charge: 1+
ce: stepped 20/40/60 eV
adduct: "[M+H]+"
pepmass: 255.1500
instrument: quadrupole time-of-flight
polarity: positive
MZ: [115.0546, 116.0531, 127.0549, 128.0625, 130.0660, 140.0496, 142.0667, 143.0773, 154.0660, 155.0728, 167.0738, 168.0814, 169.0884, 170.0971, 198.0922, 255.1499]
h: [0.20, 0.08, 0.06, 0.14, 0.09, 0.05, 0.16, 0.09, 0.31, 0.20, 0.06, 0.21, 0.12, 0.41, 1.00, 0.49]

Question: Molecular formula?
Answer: C16H18N2O
Question: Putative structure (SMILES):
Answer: CCc1nc2ccccc2c(C)c1C(=O)NC1CC1
